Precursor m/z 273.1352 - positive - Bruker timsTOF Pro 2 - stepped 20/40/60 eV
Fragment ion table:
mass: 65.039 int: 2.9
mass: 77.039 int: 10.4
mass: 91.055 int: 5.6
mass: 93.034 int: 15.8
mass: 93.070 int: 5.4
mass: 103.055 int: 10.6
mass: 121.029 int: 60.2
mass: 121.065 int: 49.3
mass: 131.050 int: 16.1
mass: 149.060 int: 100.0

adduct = [M+H]+
precursor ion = C14H17N4O2+
diagnostic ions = 77.039 = phenyl
formula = C14H16N4O2
rdbe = 9
smiles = CCOc1ccccc1C(=O)N1CC(n2ccnn2)C1
name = 1-[1-(2-ethoxybenzoyl)azetidin-3-yl]-1H-1,2,3-triazole
